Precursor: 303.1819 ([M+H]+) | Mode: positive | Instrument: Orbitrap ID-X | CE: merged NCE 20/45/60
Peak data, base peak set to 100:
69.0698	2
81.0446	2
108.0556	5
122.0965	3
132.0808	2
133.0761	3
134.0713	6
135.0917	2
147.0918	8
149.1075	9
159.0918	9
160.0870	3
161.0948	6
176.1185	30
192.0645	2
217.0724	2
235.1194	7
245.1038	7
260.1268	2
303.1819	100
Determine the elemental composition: C16H22N4O2. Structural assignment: C=CC(C)(C)c1[nH]cnc1C=C1NC(=O)C(C(C)C)NC1=O. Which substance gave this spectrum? Aurantiamine.
